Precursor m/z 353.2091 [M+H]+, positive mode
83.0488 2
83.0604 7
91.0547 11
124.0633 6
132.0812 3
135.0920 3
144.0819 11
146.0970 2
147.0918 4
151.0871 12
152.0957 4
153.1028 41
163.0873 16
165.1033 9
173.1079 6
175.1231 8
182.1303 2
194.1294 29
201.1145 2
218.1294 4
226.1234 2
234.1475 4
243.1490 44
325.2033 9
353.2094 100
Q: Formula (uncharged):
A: C19H24N6O
Q: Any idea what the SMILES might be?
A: Cn1ccnc1C1OCCC1CNCc1cnnn1Cc1ccccc1
Q: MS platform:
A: Bruker timsTOF Pro 2
Q: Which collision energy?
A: 20 eV
Q: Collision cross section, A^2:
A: 179.9
